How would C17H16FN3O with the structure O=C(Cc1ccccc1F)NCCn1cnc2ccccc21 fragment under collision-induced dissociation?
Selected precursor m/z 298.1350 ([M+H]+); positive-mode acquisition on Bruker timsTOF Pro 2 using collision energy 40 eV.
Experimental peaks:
"ProductMz","abundance","ion"
"109.0450","100","C7H6F+"
"119.0605","18","C7H7N2+"
"180.0822","80","C10H11FNO+"
CCS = 162.3
